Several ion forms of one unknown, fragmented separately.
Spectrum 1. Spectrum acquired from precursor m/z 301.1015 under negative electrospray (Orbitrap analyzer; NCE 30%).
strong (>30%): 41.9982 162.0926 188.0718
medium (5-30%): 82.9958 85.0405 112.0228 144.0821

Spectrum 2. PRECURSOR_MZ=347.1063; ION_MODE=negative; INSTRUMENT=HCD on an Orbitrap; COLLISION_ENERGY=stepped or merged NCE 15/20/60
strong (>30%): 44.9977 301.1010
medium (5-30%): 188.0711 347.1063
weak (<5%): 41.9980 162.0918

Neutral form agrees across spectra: 302.1088 from 301.1015 as [M-H]-, 302.1081 from 347.1063 as [M+HCOO]-.
1. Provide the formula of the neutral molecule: C16H18N2O2S
2. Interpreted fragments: from the [M+HCOO]- precursor, 301.1010 C16H17N2O2S-; 188.0711 C11H10NO2-; 41.9980 CNO-
3. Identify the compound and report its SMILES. OC1(CNC(=O)NCc2cccs2)CCc2ccccc21
